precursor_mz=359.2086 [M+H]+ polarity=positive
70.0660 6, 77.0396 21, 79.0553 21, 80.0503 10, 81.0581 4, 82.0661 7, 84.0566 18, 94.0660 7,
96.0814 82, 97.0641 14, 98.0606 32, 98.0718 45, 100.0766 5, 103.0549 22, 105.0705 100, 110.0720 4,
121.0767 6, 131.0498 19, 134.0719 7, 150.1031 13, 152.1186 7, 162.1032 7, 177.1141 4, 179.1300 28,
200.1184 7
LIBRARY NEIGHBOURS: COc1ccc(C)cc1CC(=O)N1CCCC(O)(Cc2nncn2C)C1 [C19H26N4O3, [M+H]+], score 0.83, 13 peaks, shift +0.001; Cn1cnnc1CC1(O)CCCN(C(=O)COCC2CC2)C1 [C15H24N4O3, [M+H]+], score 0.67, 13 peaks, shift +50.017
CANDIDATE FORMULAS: C19H26N4O3 (+2.3 ppm), C19H34O2S2 (+3.6 ppm), C15H30F3N2O2P (+4.5 ppm), C17H25F3N4O (+9.1 ppm); 44 CHNOPSFCl formulas within 10 ppm
FORMULA: C19H26N4O3
DIAGNOSTIC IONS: 77.0396 = phenyl
GROUPS: amide; alcohol; methoxy; benzene ring; piperidine
SMILES: COCc1cccc(CC(=O)N2CCCC(O)(Cc3nncn3C)C2)c1
INSTRUMENT: Bruker timsTOF Pro 2
COLLISION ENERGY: 60 eV
CCS: 176.6
